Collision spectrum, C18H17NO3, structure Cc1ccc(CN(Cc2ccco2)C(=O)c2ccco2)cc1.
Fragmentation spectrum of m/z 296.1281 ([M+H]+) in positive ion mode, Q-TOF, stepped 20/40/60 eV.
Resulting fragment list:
DOMINANT (30-100%) at m/z 81.0343 [C5H5O+], 105.0707 [C8H9+].
INTERMEDIATE (5-30%) at m/z 77.0395 [C6H5+], 79.0552 [C6H7+], 95.0135 [C5H3O2+], 103.0550 [C8H7+], 228.1032 [C14H14NO2+].
MINOR (0-5%) at m/z 124.0403 [C6H6NO2+].
